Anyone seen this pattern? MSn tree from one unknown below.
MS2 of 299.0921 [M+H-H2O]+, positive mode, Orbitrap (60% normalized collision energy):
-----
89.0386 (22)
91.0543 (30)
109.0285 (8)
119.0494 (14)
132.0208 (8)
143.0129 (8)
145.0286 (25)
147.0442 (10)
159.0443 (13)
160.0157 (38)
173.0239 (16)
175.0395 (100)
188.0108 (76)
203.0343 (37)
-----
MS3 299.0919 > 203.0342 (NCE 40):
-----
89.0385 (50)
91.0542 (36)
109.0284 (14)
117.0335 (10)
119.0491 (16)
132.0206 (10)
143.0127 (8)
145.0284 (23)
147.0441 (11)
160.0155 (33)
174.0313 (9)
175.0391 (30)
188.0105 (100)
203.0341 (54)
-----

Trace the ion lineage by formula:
C17H15O5+ -(C6H8O)-> C11H7O4+
Question: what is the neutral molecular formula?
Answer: C17H16O6
Question: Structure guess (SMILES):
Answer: C=C(C)C(O)COc1c2ccoc2c(OC)c2oc(=O)ccc12
Question: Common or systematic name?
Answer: Apaensin
